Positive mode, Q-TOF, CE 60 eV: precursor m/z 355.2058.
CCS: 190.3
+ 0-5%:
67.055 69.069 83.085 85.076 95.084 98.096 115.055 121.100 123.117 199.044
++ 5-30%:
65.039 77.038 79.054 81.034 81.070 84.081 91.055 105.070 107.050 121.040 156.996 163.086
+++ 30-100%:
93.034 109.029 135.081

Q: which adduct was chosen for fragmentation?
[M+H]+
Neutral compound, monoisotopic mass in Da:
354.1977
What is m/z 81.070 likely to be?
C6H9+
The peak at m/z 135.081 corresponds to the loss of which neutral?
C9H20N2O2S
Anyone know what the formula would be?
C18H30N2O3S
Substructures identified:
secondary amine; sulfonamide; benzene ring; piperidine
Annotation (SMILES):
CCCOc1ccc(S(=O)(=O)NC2CC(C)(C)NC(C)(C)C2)cc1
